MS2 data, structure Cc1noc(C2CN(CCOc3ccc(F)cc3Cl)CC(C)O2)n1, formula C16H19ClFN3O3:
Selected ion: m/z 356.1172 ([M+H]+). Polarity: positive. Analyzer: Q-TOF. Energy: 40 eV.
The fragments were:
242.0753 / 100 = C12H14ClFNO+
244.0907 / 99 = C12H16ClFNO+
272.0858 / 60 = C13H16ClFNO2+
173.0174 / 41 = C8H7ClFO+
98.0971 / 31 = C6H12N+
82.0659 / 29 = C5H8N+
84.0811 / 25 = C5H10N+
126.0922 / 22 = C7H12NO+
202.0439 / 21 = C9H10ClFNO+
99.0684 / 20 = C5H9NO+
111.0562 / 14
216.0589 / 14 = C10H12ClFNO+
